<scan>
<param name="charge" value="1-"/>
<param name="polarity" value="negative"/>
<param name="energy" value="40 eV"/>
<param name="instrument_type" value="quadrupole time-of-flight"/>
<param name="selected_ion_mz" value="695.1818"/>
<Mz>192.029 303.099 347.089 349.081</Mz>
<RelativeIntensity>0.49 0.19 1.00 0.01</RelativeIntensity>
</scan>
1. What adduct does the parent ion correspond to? [2M-H]-
2. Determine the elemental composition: C17H17FN2O3S
